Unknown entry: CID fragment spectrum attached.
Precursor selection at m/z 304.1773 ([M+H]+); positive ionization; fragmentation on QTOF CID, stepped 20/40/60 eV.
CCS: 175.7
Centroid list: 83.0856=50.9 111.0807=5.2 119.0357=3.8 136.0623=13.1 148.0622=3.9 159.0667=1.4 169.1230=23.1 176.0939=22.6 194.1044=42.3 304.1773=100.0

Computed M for [M+H]+: 304.1773 - 1.0073 = 303.1700
The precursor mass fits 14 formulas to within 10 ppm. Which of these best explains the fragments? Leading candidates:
C15H21N5O2 +1.6 ppm, 100%
C12H22FN5O3 -2.1 ppm, 87%
C13H26N3O3P -3.8 ppm, 100%
C14H26ClN3O2 -4.4 ppm, 100%
Tied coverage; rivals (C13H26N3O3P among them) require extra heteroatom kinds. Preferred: C15H21N5O2, +1.6 ppm, RDBE 8.
My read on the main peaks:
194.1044 C8H12N5O+, loss of C7H10O
176.0939 C8H10N5+, loss of C7H12O2
169.1230 C10H17O2+, loss of C5H5N5
148.0622 C6H6N5+, loss of C9H16O2
136.0623 C5H6N5+, loss of C10H16O2; protonated adenine
119.0357 C5H3N4+, loss of C10H19NO2
111.0807 C7H11O+, loss of C8H11N5O
83.0856 C6H11+, loss of C9H11N5O2
Best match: Nc1ncnc2c1ncn2CCCOC(=O)C1CCCCC1 [C15H21N5O2]
